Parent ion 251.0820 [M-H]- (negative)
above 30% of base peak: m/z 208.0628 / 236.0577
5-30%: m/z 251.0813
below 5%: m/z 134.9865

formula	C15H12N2O2
smiles	COc1cccc(-c2nc(=O)c3ccccc3[nH]2)c1
instrument	Orbitrap ID-X
collision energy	NCE 45%
